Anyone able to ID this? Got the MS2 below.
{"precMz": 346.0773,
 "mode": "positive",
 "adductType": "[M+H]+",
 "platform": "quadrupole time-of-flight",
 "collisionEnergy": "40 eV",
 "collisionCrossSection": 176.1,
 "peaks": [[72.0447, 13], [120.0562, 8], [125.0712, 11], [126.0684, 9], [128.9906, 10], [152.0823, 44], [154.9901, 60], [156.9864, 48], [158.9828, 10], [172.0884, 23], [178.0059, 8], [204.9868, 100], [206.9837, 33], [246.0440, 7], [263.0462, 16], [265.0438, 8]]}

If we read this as [M+H]+, the neutral should be 346.0773 - 1.0073 = 345.0700 Da.
Taking C14H14ClF2N3O3 from the 92 candidates at 10 ppm (+2.5 ppm error, RDBE 8).
Fragment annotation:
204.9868 C8H4ClF2O2+, loss of C6H11N3O
152.0823 C7H10N3O+, loss of C7H5ClF2O2
128.9906 C6H3ClF+, loss of C8H12FN3O3
125.0712 C6H9N2O+, loss of C8H6ClF2NO2
120.0562 C6H6N3+, loss of C8H9ClF2O3
Solution: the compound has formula C14H14ClF2N3O3 and SMILES COc1c(NC(=O)c2cc(Cl)ccc2OC(F)F)c(C)nn1C.
